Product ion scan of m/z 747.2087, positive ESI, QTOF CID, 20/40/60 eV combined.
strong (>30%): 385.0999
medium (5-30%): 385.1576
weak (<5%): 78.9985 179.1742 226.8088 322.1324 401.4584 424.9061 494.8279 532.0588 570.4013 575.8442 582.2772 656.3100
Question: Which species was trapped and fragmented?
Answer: [2M+Na]+
Question: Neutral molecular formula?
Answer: C18H19FN2O3S
